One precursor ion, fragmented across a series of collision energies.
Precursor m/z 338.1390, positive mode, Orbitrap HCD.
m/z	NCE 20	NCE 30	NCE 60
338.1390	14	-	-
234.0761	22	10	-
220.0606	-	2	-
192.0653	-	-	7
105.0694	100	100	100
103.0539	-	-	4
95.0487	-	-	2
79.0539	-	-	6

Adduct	[M+H]+
Fragments	234.0761 C12H12NO4+, 105.0694 C8H9+
Formula	C20H19NO4
Smiles	COC(=O)c1cc(OCc2ccccc2C)c2cc(OC)ccc2n1
